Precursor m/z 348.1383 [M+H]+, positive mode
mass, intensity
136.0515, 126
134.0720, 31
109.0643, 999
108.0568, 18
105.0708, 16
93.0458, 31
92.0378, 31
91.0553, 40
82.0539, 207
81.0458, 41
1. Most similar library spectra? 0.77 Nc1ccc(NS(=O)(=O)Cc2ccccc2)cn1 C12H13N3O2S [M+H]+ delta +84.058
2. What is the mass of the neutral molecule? 347.1304
3. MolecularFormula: C17H21N3O3S
4. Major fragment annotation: 136.0515 C6H6N3O+; 134.0720 C7H8N3+; 93.0458 C5H5N2+; 92.0378 C5H4N2+; 91.0553 C7H7+
5. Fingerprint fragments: 91.0553 = benzyl/tropylium
6. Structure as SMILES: N(c1cccnc1NC(C)=O)S(=O)(=O)c1ccc(CC(C)C)cc1
7. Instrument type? Bruker timsTOF Pro 2
8. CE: 60 eV
9. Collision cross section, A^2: 183.5
